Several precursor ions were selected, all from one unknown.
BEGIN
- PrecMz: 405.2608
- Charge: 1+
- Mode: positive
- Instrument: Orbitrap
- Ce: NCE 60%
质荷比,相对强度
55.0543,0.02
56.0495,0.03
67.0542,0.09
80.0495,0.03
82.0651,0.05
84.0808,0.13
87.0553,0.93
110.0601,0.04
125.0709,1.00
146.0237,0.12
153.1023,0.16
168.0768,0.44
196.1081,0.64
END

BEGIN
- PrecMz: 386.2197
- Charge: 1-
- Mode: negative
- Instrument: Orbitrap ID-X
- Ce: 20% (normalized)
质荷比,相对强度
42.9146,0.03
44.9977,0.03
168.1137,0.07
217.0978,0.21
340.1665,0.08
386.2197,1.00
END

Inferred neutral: 387.2270 from 405.2608 as [M+NH4]+, 387.2270 from 386.2197 as [M-H]-
What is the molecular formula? C20H29N5O3. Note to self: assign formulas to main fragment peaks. from the [M-H]- precursor, 340.1665 C19H22N3O3-, 217.0978 C12H13N2O2-, 168.1137 C8H14N3O-. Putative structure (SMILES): CC(C)(C)NC(=O)c1cccc(NC(=O)N2CCC(N3CCNC3=O)CC2)c1.
